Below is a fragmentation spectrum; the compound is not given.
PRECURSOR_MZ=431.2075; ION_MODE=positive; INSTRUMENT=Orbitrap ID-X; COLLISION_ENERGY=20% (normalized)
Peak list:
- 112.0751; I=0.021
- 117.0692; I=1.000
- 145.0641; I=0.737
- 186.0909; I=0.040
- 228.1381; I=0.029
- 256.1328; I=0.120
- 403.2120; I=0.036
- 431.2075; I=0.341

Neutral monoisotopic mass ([M+H]+): 431.2075 - 1.0073 = 430.2002 Da
5 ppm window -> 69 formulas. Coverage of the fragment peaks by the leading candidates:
C15H24F2N10O3 +0.3 ppm, 100%
C25H26N4O3 -0.6 ppm, 100%
C20H27ClN8O +1.4 ppm, 100%
C19H27N8O2P +1.8 ppm, 100%
Equal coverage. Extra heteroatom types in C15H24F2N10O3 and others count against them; C25H26N4O3 stands (-0.6 ppm, RDBE 15).
The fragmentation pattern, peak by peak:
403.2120 C24H27N4O2+, loss of carbon monoxide (CO)
186.0909 C12H12NO+, loss of C13H15N3O2
145.0641 C10H9O+, loss of C15H18N4O2
117.0692 C9H9+, loss of C16H18N4O3
We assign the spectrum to N-(4-{5-[1-(1-PHENYLCYCLOPROPANECARBONYL)PIPERIDIN-4-YL]-1,2,4-OXADIAZOL-3-YL}PHENYL)ACETAMIDE, formula C25H26N4O3, SMILES CC(=O)Nc1ccc(-c2noc(C3CCN(C(=O)C4(c5ccccc5)CC4)CC3)n2)cc1.
